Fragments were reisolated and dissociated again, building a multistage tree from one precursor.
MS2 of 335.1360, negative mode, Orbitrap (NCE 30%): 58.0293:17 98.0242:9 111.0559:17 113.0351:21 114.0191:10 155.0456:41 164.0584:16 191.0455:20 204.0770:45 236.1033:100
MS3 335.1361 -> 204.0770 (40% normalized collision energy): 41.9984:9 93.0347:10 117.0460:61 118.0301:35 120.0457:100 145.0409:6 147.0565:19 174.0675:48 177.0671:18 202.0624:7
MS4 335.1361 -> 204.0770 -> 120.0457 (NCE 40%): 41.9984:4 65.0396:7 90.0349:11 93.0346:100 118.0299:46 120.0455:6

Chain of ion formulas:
C15H19N4O5- -(C5H9NO3)-> C10H10N3O2- -(C3H4N2O)-> C7H6NO-
Adduct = [M-H]-
Formula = C15H20N4O5
Smiles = CNC(=O)c1ccc(OC)c(NC(=O)CNC(=O)CNC(C)=O)c1
